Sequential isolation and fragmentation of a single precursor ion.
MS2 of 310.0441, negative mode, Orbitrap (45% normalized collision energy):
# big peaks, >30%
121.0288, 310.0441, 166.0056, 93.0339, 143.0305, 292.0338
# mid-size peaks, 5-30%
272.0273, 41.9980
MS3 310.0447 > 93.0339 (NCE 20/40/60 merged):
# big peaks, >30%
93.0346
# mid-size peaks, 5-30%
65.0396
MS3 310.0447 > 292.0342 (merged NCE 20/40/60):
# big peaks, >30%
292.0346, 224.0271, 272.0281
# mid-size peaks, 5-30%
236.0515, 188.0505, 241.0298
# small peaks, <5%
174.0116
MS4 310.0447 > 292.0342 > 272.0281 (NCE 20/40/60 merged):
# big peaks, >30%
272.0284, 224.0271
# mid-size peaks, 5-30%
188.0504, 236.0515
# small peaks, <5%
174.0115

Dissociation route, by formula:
C15H11ClF2NO2- -(C9H6ClF2NO)-> C6H5O-
C15H11ClF2NO2- -(H2O)-> C15H9ClF2NO- -(FH)-> C15H8ClFNO-
Which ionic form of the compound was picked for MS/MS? [M-H]-
From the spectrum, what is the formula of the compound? C15H12ClF2NO2
SMILES: Cc1ccc(Cl)cc1NC(=O)c1ccc(OC(F)F)cc1
